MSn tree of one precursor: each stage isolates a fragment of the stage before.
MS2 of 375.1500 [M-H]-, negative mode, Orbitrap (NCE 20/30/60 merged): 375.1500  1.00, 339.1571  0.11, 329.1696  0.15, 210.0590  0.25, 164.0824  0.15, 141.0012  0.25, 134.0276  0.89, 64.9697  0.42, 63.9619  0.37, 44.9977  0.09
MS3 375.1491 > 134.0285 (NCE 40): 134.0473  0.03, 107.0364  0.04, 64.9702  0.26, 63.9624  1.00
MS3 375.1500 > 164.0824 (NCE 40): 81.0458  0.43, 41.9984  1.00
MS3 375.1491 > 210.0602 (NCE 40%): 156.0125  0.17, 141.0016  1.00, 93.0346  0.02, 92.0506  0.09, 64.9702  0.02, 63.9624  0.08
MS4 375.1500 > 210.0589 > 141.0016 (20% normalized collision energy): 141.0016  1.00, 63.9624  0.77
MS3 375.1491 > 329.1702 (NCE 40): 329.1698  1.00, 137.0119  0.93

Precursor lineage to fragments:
C18H23N4O3S- -(C14H15N3O)-> C4H8NO2S-
C18H23N4O3S- -(C10H13NO2S)-> C8H10N3O-
C18H23N4O3S- -(C8H11N3O)-> C10H12NO2S- -(C4H7N)-> C6H5O2S-
- Predicted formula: C18H24N4O3S
- What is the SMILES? Cn1cc(CCCNC(=O)c2cccc(S(=O)(=O)N3CCCC3)c2)cn1
